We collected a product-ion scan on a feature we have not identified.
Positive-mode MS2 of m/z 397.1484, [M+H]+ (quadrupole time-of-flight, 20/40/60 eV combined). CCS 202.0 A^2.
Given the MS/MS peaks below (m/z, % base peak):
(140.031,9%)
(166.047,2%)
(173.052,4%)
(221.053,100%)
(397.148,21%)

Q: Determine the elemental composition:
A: C21H18F2N4O2
Q: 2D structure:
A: Cc1cn(-c2c(F)cccc2F)nc1C(=O)Nc1ccc2c(c1)C(=O)N(C)CC2
